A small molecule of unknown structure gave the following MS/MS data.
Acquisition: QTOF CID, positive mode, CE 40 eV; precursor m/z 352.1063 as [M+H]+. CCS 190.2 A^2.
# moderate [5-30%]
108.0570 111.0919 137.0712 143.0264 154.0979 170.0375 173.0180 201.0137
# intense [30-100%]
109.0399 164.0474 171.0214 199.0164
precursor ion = C16H19ClN3O4+
fragments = 199.0164 C9H8ClO3+, 171.0214 C8H8ClO2+, 170.0375 C8H9ClNO+, 154.0979 C7H12N3O+, 143.0264 C7H8ClO+, 137.0712 C7H9N2O+, 111.0919 C6H11N2+, 109.0399 C5H5N2O+
formula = C16H18ClN3O4
groups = carboxylic acid; amide; methoxy; benzene ring; pyrazole; aryl chloride
smiles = c1(Cl)cc(C(NC(=O)c2cc(C)nn2CC)C(=O)O)ccc1OC
